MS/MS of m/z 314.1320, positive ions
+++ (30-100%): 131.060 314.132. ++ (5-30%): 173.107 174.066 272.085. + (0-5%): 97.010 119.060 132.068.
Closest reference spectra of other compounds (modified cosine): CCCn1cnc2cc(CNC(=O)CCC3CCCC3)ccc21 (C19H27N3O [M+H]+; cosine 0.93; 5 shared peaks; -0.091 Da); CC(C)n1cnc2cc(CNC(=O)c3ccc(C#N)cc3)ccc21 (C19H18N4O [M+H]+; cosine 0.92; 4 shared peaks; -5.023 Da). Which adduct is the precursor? [M+H]+. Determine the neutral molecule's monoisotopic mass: 313.1249. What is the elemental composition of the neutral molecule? C17H19N3OS. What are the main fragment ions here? 272.085 C14H14N3OS+; 174.066 C9H8N3O+; 173.107 C11H13N2+; 131.060 C8H7N2+; 119.060 C7H7N2+. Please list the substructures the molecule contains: amide, benzene ring, thiophene, imidazole. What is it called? N-{[1-(PROPAN-2-YL)-1H-1,3-BENZODIAZOL-5-YL]METHYL}-2-(THIOPHEN-3-YL)ACETAMIDE. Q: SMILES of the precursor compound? c1(CNC(=O)Cc2ccsc2)ccc2c(c1)ncn2C(C)C. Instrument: Orbitrap ID-X. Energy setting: stepped or merged NCE 20/45/60.
